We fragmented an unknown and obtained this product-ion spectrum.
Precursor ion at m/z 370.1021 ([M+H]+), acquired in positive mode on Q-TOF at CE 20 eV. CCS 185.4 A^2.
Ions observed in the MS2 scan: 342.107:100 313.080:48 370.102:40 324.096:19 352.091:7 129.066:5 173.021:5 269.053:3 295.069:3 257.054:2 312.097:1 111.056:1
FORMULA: C16H14F3N3O4
GROUPS: amide; lactam; alcohol; benzene ring; piperazine; trifluoromethyl
SMILES: O=C1CN(C(=O)c2cc(-c3ccccc3C(F)(F)F)on2)CC(CO)N1
